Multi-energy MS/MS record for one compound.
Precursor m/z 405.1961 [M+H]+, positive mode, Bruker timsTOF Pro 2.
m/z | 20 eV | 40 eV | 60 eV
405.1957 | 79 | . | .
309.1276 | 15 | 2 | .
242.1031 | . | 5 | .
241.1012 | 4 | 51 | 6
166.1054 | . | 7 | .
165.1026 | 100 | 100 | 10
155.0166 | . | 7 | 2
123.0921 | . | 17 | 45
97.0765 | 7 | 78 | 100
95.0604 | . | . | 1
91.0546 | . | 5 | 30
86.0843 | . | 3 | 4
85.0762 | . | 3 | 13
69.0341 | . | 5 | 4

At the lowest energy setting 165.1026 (C9H13N2O+) is the base peak; at the highest, 97.0765 (C5H9N2+) is.
State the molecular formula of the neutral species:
C20H28N4O3S
Identify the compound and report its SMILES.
Cc1ccc(S(=O)(=O)N2CCN(C(=O)CC(C)n3nc(C)cc3C)CC2)cc1
Library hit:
3-(3,5-dimethyl-1H-pyrazol-1-yl)-1-[4-(4-methylbenzenesulfonyl)piperazin-1-yl]butan-1-one
